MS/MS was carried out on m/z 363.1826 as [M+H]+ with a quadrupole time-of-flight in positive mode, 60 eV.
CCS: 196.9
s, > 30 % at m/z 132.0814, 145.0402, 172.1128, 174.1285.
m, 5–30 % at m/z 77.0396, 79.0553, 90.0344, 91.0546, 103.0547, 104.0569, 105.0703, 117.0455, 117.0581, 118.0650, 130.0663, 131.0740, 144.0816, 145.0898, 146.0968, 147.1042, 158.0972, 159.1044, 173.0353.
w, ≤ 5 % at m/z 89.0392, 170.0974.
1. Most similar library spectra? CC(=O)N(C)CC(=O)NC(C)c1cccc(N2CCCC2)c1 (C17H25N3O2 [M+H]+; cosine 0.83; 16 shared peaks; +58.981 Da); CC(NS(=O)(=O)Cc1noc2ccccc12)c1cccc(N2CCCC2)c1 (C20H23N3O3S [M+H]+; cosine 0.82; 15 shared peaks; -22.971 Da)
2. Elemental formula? C21H22N4O2
3. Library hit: 4-oxo-N-{1-[3-(pyrrolidin-1-yl)phenyl]ethyl}-1,4-dihydrocinnoline-3-carboxamide
4. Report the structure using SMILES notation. C(C)(NC(=O)c1n[nH]c2ccccc2c1=O)c1cccc(N2CCCC2)c1
